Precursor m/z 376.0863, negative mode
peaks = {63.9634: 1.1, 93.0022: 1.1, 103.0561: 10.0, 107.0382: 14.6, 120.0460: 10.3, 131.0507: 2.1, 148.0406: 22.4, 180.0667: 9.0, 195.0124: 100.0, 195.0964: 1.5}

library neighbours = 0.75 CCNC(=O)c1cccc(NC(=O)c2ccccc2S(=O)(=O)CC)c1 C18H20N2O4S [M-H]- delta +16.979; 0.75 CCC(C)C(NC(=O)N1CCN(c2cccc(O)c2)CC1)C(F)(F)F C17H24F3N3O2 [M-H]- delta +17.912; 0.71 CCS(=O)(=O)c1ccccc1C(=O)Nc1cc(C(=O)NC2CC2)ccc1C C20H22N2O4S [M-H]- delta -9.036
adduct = [M-H]-
neutral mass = 377.0933
candidate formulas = C18H19NO6S (+0.7 ppm), C9H19ClF2N7O3P (-2.1 ppm), C10H19Cl2F2N7O2 (-2.5 ppm), C15H17F2NO8 (+3.6 ppm), C18H20ClN3O2S (-7.7 ppm); 127 CHNOPSFCl formulas within 10 ppm
formula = C18H19NO6S
fragments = 195.0124 C9H7O3S-; 148.0406 C8H6NO2-; 107.0382 C6H5NO-
groups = ester, amide, sulfone, methoxy, benzene ring
smiles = CCS(=O)(=O)c1ccccc1C(=O)Nc1cccc(OCC(=O)OC)c1
instrument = Bruker timsTOF Pro 2
collision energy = 20/40/60 eV combined
ccs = 187.0
